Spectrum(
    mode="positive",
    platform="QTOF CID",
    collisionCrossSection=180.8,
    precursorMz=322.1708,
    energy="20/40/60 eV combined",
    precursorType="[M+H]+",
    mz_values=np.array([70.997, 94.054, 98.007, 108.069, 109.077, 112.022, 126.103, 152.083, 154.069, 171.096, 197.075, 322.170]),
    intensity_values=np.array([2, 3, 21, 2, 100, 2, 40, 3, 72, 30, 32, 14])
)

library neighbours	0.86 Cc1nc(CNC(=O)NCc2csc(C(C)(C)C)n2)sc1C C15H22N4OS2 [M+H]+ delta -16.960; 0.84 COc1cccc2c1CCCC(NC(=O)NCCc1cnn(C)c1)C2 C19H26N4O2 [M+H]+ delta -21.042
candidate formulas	C10H18F3N9 (-0.6 ppm), C15H23N5OS (+3.7 ppm), C10H23F4N5S (+7.8 ppm), C14H22F3N3O2 (-9.0 ppm); 26 CHNOPSFCl formulas within 10 ppm
formula	C15H23N5OS
precursor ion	C15H24N5OS+
fragments	197.075 C9H13N2OS+, 171.096 C8H15N2S+, 154.069 C8H12NS+, 152.083 C7H10N3O+, 126.103 C6H12N3+, 109.077 C6H9N2+, 98.007 C4H4NS+
smiles	CCc1cc(CNC(=O)NCc2csc(C(C)(C)C)n2)[nH]n1
